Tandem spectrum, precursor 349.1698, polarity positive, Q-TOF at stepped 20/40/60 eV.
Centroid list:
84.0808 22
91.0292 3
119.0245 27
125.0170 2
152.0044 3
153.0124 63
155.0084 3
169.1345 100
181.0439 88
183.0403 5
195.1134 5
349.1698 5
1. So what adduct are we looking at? [M+H]+
2. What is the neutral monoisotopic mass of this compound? 348.1620
3. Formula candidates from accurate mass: C10H24N10S2 (-0.5 ppm), C17H24N4O2S (+1.5 ppm), C22H21FN2O (-3.6 ppm); 57 CHNOPSFCl formulas within 10 ppm
4. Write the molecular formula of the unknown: C17H24N4O2S
5. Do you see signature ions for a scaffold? 84.0808 = tetrahydropyridinium (piperidine type)
6. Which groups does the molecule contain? lactam; urea; thioether; pyridine; piperidine
7. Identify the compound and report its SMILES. CCSc1ccc(NC(=O)N2CCCC(N3CCCC3=O)C2)cn1
